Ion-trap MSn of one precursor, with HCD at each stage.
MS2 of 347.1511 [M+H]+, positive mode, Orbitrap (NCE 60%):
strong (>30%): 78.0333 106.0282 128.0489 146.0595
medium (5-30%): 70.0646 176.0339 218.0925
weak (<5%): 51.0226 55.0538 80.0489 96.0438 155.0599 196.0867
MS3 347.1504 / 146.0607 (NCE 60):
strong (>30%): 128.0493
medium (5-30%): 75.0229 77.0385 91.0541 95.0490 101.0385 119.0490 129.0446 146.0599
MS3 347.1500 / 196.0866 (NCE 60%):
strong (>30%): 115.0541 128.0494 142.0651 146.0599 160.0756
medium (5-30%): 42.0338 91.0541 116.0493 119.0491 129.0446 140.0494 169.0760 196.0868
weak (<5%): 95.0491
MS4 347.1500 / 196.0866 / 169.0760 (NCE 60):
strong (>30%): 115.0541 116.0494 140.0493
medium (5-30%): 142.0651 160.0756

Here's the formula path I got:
C20H19N4O2+, minus C11H11N3O gives C9H8NO+
C20H19N4O2+, minus C8H9NO2 gives C12H10N3+, minus CHN gives C11H9N2+
{"formula": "C20H18N4O2", "smiles": "O=C(NC1CCN(C(=O)c2ccncc2)C1)c1ccc2ccccc2n1"}
